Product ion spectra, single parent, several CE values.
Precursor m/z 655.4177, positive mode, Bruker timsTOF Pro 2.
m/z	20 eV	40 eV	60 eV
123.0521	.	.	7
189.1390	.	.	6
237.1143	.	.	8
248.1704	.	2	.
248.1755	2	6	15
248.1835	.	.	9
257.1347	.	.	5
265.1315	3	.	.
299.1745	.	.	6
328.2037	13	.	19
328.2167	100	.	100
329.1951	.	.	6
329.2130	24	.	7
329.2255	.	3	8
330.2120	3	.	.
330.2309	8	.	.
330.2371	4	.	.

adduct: [2M+H]+
formula: C18H25N5O
smiles: CCN1CCN(c2cccc(NC(=O)c3cnn(C)c3C)c2)CC1
